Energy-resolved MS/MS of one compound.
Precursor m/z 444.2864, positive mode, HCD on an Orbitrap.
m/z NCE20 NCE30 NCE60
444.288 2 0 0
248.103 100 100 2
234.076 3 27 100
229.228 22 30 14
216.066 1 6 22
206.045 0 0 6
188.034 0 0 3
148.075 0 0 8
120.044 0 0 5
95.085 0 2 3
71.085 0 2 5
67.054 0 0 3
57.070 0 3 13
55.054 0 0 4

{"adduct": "[M+H]+", "fragments": "248.103 C12H14N3O3+, 229.228 C13H29N2O+, 216.066 C12H10NO3+, 57.070 C4H9+", "formula": "C25H37N3O4", "class": "Quinoline carboxamides", "smiles": "CCCCCCCCCCCCC(=O)NNC(=O)c1c(O)c2ccccc2n(CC)c1=O"}
